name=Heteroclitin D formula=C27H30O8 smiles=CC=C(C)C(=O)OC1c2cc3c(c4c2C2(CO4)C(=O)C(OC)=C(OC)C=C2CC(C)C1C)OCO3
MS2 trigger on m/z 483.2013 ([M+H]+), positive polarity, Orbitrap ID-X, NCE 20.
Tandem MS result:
383.1493; I=100 / 355.1541; I=64 / 323.1280; I=39 / 179.0706; I=24 / 267.1019; I=14 / 313.0711; I=7 / 325.1440; I=7 / 351.1227; I=6 / 151.0755; I=5 / 75.0441; I=5 / 281.0816; I=5 / 299.0915; I=4 / 291.1021; I=4 / 181.0862; I=3 / 281.0448; I=3 / 281.1180; I=3
